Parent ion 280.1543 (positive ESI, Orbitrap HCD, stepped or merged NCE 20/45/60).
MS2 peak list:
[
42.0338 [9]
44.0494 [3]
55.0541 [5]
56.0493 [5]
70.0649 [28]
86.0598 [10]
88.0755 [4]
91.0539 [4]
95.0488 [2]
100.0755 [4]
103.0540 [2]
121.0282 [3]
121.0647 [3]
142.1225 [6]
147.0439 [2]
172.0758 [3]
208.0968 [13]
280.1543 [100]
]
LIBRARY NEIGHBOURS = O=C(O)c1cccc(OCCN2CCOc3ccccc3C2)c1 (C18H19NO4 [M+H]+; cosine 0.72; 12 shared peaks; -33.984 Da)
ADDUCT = [M+H]+
NEUTRAL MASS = 279.1471
FORMULA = C15H21NO4
FRAGMENTS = 208.0968 C11H14NO3+; 142.1225 C8H16NO+; 91.0539 C7H7+; 86.0598 C4H8NO+; 70.0649 C4H8N+; 56.0493 C3H6N+; 55.0541 C4H7+; 42.0338 C2H4N+
DIAGNOSTIC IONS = 100.0755 = methylene-morpholinium
GROUPS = carboxylic acid; tertiary amine; benzene ring; morpholine
SMILES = O(CCN1CCOCC1CC)c1cccc(C(=O)O)c1
